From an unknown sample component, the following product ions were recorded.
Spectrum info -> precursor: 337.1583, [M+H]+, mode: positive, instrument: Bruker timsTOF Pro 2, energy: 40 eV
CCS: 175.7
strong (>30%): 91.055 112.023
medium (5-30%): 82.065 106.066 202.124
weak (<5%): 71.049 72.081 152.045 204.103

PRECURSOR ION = C17H25N2O3S+
FRAGMENTS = 112.023 C5H6NS+; 106.066 C7H8N+; 91.055 C7H7+; 82.065 C5H8N+; 71.049 C4H7O+
DIAGNOSTIC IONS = 91.055 = benzyl/tropylium
FORMULA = C17H24N2O3S
RDBE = 7
GROUPS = amide, sulfonamide, benzene ring, piperidine
SMILES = CN(C(=O)C1CCN(S(=O)(=O)Cc2ccccc2)CC1)C1CC1
